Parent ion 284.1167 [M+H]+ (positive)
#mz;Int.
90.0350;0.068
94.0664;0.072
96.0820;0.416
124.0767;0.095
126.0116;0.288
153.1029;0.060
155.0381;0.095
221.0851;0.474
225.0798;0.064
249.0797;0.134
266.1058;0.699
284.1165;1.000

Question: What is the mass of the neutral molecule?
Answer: 283.1088
Question: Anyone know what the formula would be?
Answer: C13H18ClN3O2
Question: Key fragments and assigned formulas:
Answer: 266.1058 C13H17ClN3O+; 249.0797 C13H14ClN2O+; 221.0851 C12H14ClN2+; 126.0116 C6H5ClN+; 96.0820 C6H10N+
Question: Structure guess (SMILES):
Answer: C(N)(=O)CC1(O)CCCN(Cc2ncccc2Cl)C1
Question: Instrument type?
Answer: Bruker timsTOF Pro 2
Question: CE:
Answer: stepped 20/40/60 eV
Question: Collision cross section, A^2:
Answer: 161.3
